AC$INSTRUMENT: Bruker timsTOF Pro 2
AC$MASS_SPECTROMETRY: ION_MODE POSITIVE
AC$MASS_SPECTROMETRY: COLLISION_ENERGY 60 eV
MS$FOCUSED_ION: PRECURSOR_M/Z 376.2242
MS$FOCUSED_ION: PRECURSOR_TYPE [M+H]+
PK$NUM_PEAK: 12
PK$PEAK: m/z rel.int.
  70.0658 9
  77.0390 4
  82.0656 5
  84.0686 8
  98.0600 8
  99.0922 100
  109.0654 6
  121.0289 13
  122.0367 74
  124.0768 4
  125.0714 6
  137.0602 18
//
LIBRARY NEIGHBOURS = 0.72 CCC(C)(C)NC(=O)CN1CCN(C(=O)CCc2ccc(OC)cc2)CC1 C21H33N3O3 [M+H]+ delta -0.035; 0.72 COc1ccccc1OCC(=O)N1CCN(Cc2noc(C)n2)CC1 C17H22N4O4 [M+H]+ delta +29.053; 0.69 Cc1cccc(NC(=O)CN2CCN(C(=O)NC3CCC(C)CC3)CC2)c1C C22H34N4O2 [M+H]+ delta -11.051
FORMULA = C20H29N3O4
FRAGMENTS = 137.0602 C8H9O2+, 121.0289 C7H5O2+, 99.0922 C5H11N2+, 98.0600 C5H8NO+, 70.0658 C4H8N+
DIAGNOSTIC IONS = 77.0390 = phenyl, 70.0658 = pyrrolinium (proline/pyrrolidine immonium)
SMILES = COc1ccccc1OCCC(=O)N1CCN(CC(=O)N2CCCC2)CC1
